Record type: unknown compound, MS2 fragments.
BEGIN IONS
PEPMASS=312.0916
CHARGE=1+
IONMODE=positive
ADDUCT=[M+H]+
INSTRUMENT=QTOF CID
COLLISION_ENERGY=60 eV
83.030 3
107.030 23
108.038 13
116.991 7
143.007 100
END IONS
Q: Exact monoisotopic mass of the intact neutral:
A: 311.0837
Q: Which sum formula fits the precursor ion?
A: C14H16ClFN3O2+
Q: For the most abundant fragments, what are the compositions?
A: 143.007 C7H5ClF+, 108.038 C7H5F+, 107.030 C7H4F+
Q: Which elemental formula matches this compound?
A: C14H15ClFN3O2
Q: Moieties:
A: lactam; tertiary amine; benzene ring; piperazine; aryl fluoride; aryl chloride
Q: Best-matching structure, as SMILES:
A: N1(Cc2cc(F)ccc2Cl)CCN2C(=O)C(=O)NCC2C1
